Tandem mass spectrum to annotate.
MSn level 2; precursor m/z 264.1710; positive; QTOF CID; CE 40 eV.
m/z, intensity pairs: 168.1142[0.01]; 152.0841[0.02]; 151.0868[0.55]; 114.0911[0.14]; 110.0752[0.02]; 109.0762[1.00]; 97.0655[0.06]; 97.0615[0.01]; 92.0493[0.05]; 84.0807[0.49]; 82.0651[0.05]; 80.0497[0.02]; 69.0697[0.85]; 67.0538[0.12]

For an [M+H]+ ion, the uncharged species has mass 264.1710 - 1.0073 = 263.1637 Da.
Of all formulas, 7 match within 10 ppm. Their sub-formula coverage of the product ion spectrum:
C7H21N9S -1.3 ppm, 82%
C14H21N3O2 +1.3 ppm, 99%
C9H22ClN7 +4.6 ppm, 67%
C12H26NO3P -5.0 ppm, 97%
C7H18FN9O +7.2 ppm, 97%
We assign C14H21N3O2, which fits the MS/MS peaks best (+1.3 ppm; RDBE = 6).
Explaining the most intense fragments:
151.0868 C8H11N2O+, loss of C6H11NO
114.0911 C6H12NO+, loss of C8H10N2O
109.0762 C6H9N2+, loss of C8H13NO2
97.0655 C6H9O+, loss of C8H13N3O
92.0493 C6H6N+, loss of C8H16N2O2
84.0807 C5H10N+, loss of C9H12N2O2
82.0651 C5H8N+, loss of C9H14N2O2
69.0697 C5H9+, loss of C9H13N3O2
67.0538 C5H7+, loss of C9H15N3O2
Explained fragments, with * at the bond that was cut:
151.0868 *C1(c2noc(C)n2)CCCC1
114.0911 *NC(=O)C1CCCC1
97.0655 *C(=O)C1CCCC1
84.0807 *NC1(*)CCCC1
The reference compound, Cc1nc(C2(NC(=O)C3CCCC3)CCCC2)no1, has the formula C14H21N3O2.
